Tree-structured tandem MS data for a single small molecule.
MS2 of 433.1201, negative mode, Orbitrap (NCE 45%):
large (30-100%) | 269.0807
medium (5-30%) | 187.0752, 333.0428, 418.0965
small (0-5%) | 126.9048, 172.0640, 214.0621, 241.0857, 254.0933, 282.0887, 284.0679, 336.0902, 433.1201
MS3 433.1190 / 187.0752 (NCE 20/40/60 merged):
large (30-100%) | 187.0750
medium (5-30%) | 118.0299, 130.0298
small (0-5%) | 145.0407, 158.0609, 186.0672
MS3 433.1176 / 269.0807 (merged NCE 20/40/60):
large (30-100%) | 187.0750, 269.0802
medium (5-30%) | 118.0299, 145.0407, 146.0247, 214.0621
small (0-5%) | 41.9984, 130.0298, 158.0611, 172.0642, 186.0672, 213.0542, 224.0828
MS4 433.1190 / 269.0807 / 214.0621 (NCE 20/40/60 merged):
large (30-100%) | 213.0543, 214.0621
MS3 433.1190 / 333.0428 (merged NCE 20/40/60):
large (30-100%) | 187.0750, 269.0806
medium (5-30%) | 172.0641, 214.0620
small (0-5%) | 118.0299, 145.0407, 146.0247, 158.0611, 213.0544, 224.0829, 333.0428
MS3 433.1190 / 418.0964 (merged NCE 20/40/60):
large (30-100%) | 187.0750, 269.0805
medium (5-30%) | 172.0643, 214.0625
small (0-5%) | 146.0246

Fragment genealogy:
C19H21N4O6S-, minus CH3 gives C18H18N4O6S-
adduct: [M-H]-
formula: C19H22N4O6S
smiles: c1cc(-c2c(C)nn3c2NC(=O)CCC3=O)cc(S(=O)(=O)N2CCOCC2)c1OC
name: 3-[4-METHOXY-3-(MORPHOLINE-4-SULFONYL)PHENYL]-2-METHYL-4H,5H,6H,7H,8H-PYRAZOLO[1,5-A][1,3]DIAZEPINE-5,8-DIONE
